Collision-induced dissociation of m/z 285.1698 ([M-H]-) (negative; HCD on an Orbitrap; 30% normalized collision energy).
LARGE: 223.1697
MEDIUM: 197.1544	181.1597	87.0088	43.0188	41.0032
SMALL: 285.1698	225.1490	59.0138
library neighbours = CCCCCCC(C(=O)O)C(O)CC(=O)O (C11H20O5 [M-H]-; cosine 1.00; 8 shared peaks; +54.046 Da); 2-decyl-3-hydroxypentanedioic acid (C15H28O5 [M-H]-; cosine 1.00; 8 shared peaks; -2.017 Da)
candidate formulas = C9H19FN10 (-2.6 ppm), C15H26O5 (-3.3 ppm), C11H22F4N4 (-3.4 ppm); 5 CHNOPSFCl formulas within 5 ppm
formula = C15H26O5
fragments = 223.1697 C14H23O2-; 197.1544 C12H21O2-; 181.1597 C12H21O-; 87.0088 C3H3O3-; 43.0188 C2H3O-
diagnostic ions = 59.0138 = acetate or sugar cross-ring ion
class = Lipids and lipid-like molecules > Fatty Acyls > Fatty acids and conjugates
smiles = CCCCCC=CCCCC(C(=O)O)C(O)CC(=O)O
